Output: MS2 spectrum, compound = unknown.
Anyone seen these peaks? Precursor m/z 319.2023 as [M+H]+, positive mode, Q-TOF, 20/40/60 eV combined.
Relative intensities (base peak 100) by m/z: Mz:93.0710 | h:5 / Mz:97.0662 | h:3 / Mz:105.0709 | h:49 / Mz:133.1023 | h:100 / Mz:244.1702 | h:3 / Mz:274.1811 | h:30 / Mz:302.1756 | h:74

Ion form [M+H]+; neutral M computed as 319.2023 - 1.0073 = 318.1950.
Candidate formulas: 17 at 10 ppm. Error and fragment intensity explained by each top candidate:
C15H27FN2O4 -1.5 ppm, 99%
C18H26N2O3 +2.1 ppm, 99%
C8H24F2N8O3 +3.4 ppm, 99%
Candidate C18H26N2O3 preferred (+2.1 ppm, RDBE 7); candidates such as C15H27FN2O4 achieve the same coverage only with more heteroatom kinds.
Key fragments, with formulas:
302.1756 C18H24NO3+, loss of ammonia (H3N)
274.1811 C17H24NO2+, loss of formamide (or NH3 + CO) (CH3NO)
133.1023 C10H13+, loss of C8H14N2O3
97.0662 C6H9O+, loss of C12H18N2O2
93.0710 C7H9+, loss of C11H18N2O3
Structure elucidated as O1CCC(CNC(=O)C(C)(C)c2ccc(C)cc2)(C(N)=O)CC1; its formula is C18H26N2O3.
